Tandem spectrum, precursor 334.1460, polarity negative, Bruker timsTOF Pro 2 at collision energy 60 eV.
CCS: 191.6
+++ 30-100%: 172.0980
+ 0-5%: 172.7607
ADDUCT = [M-H]-
CANDIDATE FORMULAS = C18H22FNO4 (0.0 ppm), C19H18FN5 (-4.0 ppm), C18H25NO3S (-6.7 ppm), C18H23ClFN3 (-9.5 ppm); 42 CHNOPSFCl formulas within 10 ppm
FORMULA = C18H22FNO4
SMILES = O=C(O)CCN(CC1CCCO1)C(=O)C1CCc2cc(F)ccc21
